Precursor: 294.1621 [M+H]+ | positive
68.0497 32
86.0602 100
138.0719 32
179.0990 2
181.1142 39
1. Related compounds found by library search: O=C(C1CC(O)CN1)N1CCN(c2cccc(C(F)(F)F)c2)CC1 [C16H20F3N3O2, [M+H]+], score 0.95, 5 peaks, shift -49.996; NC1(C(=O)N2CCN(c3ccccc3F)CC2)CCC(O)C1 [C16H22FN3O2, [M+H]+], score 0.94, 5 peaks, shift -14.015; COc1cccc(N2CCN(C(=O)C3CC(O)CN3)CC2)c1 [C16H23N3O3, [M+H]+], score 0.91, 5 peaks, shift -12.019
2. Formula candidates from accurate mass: C12H21F2N3O3 (-0.9 ppm), C15H20FN3O2 (+3.0 ppm), C8H17F2N9O (+8.2 ppm); 15 CHNOPSFCl formulas within 10 ppm
3. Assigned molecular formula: C15H20FN3O2
4. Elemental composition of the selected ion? C15H21FN3O2+
5. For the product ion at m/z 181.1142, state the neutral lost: C5H7NO2
6. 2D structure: N1(c2ccccc2F)CCN(C(=O)C2CC(O)CN2)CC1
7. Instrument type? Bruker timsTOF Pro 2
8. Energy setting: 40 eV
9. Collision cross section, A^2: 173.2
